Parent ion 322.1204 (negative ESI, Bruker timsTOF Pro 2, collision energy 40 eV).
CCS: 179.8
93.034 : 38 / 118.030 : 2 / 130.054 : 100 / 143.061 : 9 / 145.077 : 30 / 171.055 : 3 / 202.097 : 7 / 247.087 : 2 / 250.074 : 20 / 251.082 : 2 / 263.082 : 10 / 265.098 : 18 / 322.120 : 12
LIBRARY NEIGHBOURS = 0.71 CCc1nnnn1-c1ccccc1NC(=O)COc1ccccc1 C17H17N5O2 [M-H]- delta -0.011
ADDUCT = [M-H]-
CANDIDATE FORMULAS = C11H23ClN5O2P (-0.3 ppm), C18H17N3O3 (+2.1 ppm), C13H18ClN7O (+4.8 ppm), C13H23FNO5P (-6.5 ppm), C11H22FN5OS2 (+8.3 ppm); 43 CHNOPSFCl formulas within 10 ppm
FORMULA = C18H17N3O3
FRAGMENTS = 265.098 C16H13N2O2-, 263.082 C16H11N2O2-, 250.074 C15H10N2O2-, 202.097 C11H12N3O-, 145.077 C9H9N2-, 143.061 C9H7N2-, 130.054 C8H6N2-, 93.034 C6H5O-
SMILES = CNC(=O)Cn1ccc2ccc(NC(=O)c3ccccc3O)cc21
